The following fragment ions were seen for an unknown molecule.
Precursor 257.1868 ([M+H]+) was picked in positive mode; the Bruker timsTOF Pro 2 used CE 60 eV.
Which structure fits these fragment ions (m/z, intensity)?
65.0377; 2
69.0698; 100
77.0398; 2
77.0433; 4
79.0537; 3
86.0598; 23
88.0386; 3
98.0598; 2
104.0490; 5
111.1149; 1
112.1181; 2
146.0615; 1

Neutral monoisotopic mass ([M+H]+): 257.1868 - 1.0073 = 256.1795 Da
Of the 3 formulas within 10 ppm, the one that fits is C13H24N2O3 (+3.2 ppm, RDBE 3).
MS2 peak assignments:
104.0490 C7H6N+, loss of C6H19NO3
86.0598 C4H8NO+, loss of C9H17NO2
79.0537 C6H7+, loss of C7H18N2O3
69.0698 C5H9+, loss of C8H16N2O3
Fragment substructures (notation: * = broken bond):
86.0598 *CCNC(=O)C*
69.0698 *CCC(*)(C)C
The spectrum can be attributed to 2-[2-(2,2-dimethylcyclohexyl)acetamido]ethyl carbamate, C13H24N2O3, CC1(C)CCCCC1CC(=O)NCCOC(N)=O.
Because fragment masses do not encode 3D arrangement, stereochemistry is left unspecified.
